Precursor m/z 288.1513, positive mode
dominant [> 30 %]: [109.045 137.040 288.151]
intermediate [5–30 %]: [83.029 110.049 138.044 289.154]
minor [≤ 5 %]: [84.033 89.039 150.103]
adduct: [M+H]+
neutral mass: 287.1434
candidate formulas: C16H18FN3O (+2.2 ppm), C14H23FNO2P (-3.6 ppm), C11H21N5O2S (+8.5 ppm); 17 CHNOPSFCl formulas within 10 ppm
formula: C16H18FN3O
precursor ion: C16H19FN3O+
fragments: 150.103 C8H12N3+, 137.040 C8H6FO+, 109.045 C7H6F+
smiles: Cc1ccc(C(=O)N2CCCC(c3ccn[nH]3)C2)cc1F
instrument: Bruker timsTOF Pro 2
collision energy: stepped 20/40/60 eV
ccs: 165.1
